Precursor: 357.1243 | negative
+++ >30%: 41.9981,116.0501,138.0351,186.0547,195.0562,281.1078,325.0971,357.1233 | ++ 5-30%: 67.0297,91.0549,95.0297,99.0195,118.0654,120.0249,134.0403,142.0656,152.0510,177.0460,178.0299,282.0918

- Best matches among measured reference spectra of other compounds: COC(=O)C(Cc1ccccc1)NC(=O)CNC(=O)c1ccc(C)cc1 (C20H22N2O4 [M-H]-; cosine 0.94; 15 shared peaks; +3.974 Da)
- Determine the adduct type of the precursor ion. [M-H]-
- Which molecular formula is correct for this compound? C19H19FN2O4
- Informative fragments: 41.9981 = cyanate
- Which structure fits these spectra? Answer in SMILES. COC(=O)C(Cc1ccccc1)NC(=O)CNC(=O)c1ccc(F)cc1
- Which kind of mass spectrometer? Orbitrap ID-X, MSn scans merged into one pseudo-MS2
- CE: merged NCE 15/20/40/60
